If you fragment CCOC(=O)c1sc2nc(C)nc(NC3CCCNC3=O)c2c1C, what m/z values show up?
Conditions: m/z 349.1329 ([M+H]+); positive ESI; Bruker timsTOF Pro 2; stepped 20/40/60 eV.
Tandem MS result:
70.065 10
163.033 4
207.023 31
224.049 89
226.046 5
252.080 31
321.102 8
349.134 100
Collision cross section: 184.2
